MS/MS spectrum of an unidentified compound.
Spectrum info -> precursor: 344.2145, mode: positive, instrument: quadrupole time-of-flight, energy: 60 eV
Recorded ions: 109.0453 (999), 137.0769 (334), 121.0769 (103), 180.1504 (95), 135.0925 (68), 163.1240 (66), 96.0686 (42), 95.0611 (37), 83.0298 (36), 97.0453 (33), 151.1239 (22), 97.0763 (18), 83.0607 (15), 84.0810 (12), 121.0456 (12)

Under [M+H]+, neutral M equals 344.2145 - 1.0073 = 343.2072 Da.
Formula: C20H26FN3O, +3.6 ppm, RDBE 9 (one of 25 candidates at 10 ppm).
Peak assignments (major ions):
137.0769 C9H10F+, loss of C11H17N3O
109.0453 C7H6F+, loss of C13H21N3O; fluorobenzyl
97.0453 C6H6F+, loss of C14H21N3O
96.0686 C5H8N2+, loss of C15H19FNO
The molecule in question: 2-(4-fluorophenyl)-2-methyl-1-{3-[(1-methyl-1H-imidazol-2-yl)methyl]piperidin-1-yl}propan-1-one (C20H26FN3O), SMILES Cn1ccnc1CC1CCCN(C(=O)C(C)(C)c2ccc(F)cc2)C1.
